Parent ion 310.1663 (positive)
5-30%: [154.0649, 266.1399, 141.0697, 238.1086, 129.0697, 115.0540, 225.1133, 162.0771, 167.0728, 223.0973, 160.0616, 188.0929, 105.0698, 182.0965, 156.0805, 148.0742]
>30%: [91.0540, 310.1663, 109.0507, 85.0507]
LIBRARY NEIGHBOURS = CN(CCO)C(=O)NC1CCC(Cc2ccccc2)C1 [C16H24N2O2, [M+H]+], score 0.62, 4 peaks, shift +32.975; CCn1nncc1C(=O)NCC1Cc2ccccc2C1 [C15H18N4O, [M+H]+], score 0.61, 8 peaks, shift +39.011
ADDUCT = [M+H]+
NEUTRAL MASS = 309.1590
FORMULA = C17H19N5O
FRAGMENTS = 266.1399 C15H16N5+; 238.1086 C13H12N5+; 225.1133 C13H13N4+; 162.0771 C7H8N5+; 91.0540 C7H7+
GROUPS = benzene ring; morpholine; pyrimidine
SMILES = n12ncnc1nc(C)c(Cc1ccccc1)c2N1CCOCC1
INSTRUMENT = Orbitrap ID-X
COLLISION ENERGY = 60% (normalized)
